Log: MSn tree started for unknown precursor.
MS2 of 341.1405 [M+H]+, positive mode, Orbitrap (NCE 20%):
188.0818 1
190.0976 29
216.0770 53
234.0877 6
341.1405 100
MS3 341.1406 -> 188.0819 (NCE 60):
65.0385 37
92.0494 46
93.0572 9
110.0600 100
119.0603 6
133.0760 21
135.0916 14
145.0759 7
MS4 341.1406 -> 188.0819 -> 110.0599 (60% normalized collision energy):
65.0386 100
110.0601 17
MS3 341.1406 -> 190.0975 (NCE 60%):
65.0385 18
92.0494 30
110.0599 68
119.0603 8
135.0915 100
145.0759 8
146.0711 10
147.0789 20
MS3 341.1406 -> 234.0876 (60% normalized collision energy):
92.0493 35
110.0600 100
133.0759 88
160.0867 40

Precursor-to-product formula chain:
C18H18FN4O2+ -(C8H8FNO)-> C10H10N3O+
C18H18FN4O2+ -(C8H6FNO)-> C10H12N3O+
Question: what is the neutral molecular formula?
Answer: C18H17FN4O2
Question: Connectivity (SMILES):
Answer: Cc1ccn2c(=O)c(NC(=O)Nc3ccc(C)c(F)c3)c(C)nc2c1
